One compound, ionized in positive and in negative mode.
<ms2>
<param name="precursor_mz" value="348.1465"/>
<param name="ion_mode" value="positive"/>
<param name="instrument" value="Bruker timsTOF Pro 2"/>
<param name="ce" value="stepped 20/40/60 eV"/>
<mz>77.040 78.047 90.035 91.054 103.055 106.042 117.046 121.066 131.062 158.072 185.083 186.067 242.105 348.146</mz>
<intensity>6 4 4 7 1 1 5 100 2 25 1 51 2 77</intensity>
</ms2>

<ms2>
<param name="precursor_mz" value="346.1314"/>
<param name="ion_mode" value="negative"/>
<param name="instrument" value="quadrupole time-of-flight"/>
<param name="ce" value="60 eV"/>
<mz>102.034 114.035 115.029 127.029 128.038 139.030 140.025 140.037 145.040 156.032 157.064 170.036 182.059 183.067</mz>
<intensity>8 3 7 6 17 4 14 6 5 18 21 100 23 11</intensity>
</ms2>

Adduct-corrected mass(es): 347.1392 from 348.1465 as [M+H]+, 347.1387 from 346.1314 as [M-H]-.
Candidate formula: C19H17N5O2. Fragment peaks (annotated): from the [M-H]- precursor, 140.037 C9H4N2-; 140.025 C8H2N3-; 128.038 C8H4N2-; 127.029 C8H3N2-; 115.029 C7H3N2-. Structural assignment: o1nc(Cc2ccc(OC)cc2)nc1-c1ccc(-c2nnc(C)[nH]2)cc1.
